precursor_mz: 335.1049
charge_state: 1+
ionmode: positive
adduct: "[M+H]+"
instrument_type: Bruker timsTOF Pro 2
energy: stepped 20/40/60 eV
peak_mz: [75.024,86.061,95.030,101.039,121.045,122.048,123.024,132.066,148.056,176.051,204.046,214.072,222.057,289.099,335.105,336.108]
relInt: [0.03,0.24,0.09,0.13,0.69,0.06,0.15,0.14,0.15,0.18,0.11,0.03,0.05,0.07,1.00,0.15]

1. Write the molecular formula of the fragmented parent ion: C16H16FN2O5+
2. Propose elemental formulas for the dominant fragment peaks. 176.051 C10H7FNO+, 148.056 C9H7FN+, 86.061 C4H8NO+
3. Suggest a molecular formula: C16H15FN2O5
4. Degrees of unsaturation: 10
5. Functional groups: carboxylic acid, amide, benzene ring, morpholine, aryl fluoride
6. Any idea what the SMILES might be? O=C(O)C1CN(C(=O)Cc2coc(-c3ccc(F)cc3)n2)CCO1
